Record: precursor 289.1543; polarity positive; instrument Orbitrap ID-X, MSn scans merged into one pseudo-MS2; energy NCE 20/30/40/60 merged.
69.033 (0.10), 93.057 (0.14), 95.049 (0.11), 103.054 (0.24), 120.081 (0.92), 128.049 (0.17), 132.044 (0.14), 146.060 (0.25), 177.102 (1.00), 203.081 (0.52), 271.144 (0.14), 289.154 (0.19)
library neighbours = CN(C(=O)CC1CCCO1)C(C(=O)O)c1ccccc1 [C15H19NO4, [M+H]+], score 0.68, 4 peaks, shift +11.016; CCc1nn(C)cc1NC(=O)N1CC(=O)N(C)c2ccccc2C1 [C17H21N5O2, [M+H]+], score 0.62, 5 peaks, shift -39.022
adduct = [M+H]+
formula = C16H20N2O3
smiles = C(=O)(Nc1ccc2c(c1)C(=O)N(C)CC2)C1CCOC1C
